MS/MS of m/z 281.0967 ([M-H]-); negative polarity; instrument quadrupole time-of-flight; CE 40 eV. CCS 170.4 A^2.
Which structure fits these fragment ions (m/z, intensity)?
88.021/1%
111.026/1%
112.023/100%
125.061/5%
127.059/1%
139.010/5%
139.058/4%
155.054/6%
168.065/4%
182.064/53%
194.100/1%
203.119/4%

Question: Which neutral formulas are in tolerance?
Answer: C11H12F2N6O (-0.3 ppm), C13H18N2O3S (+0.6 ppm), C10H19FN2O4S (-3.5 ppm), C10H16F6O2 (-5.2 ppm); 33 CHNOPSFCl formulas within 10 ppm
Question: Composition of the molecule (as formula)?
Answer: C13H18N2O3S
Question: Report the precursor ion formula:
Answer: C13H17N2O3S-
Question: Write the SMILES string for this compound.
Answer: CCc1ncc(C(=O)NC2(C(=O)O)CCCCC2)s1
